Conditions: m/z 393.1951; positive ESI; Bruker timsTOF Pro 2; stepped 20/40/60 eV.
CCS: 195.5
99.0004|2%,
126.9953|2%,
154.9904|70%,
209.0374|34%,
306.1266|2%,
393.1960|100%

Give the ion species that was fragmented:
[M+H]+
Neutral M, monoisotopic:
392.1867
Possible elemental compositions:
C14H28F4N4O2S (+2.3 ppm), C21H29ClN2O3 (+2.9 ppm), C13H30F2N4O5S (-6.8 ppm), C11H24F4N8O3 (-7.5 ppm), C14H25F5N4O3 (+8.0 ppm); 88 CHNOPSFCl formulas within 10 ppm
Empirical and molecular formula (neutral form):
C21H29ClN2O3
Putative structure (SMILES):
O=C(c1ccc(OC2CCC2)cc1Cl)N1CCCC(CN2CCOCC2)C1
